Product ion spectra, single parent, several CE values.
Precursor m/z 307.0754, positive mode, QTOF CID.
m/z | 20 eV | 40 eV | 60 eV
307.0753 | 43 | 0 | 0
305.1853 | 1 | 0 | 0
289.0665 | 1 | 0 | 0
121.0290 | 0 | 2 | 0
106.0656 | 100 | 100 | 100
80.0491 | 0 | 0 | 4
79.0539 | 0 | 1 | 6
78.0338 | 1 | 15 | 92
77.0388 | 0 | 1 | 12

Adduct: [M+H]+
Formula: C14H14N2O4S
Smiles: CC(NS(=O)(=O)c1cccc(C(=O)O)c1)c1ccccn1
